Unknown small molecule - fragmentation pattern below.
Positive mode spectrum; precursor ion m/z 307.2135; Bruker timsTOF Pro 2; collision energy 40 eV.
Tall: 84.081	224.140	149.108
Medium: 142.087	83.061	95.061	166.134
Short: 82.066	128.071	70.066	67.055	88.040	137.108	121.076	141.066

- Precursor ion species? [M+H]+
- Suggest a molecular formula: C16H26N4O2
- Which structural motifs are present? amide, secondary amine, piperidine, pyrazole
- Predicted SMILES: Cn1nccc1C1CCCCN1C(=O)COC1CCNCC1
